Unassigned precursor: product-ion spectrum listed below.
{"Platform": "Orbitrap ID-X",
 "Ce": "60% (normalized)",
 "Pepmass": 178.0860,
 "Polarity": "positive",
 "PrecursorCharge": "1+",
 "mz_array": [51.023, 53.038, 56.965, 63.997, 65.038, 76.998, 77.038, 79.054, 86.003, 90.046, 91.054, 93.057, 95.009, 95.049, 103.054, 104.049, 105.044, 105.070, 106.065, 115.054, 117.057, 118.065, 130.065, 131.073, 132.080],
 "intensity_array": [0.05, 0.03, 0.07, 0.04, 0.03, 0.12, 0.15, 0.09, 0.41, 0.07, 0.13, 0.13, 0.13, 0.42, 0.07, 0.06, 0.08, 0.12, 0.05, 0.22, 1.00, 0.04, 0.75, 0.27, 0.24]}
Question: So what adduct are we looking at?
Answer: [M+H]+
Question: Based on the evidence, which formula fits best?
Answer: C10H11NO2
Question: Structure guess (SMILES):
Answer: O=C(O)C1(Nc2ccccc2)CC1
